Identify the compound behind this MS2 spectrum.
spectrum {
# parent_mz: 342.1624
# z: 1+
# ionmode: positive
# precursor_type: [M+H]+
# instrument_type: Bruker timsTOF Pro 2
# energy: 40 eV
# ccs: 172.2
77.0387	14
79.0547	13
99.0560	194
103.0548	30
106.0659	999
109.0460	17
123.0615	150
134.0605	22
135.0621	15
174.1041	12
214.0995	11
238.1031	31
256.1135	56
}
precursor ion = C19H21FN3O2+
fragments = 256.1135 C16H15FNO+; 123.0615 C8H8F+; 99.0560 C4H7N2O+
formula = C19H20FN3O2
rdbe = 11
smiles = O=C(CCc1cccc(F)c1)Nc1ccccc1CN1CCNC1=O
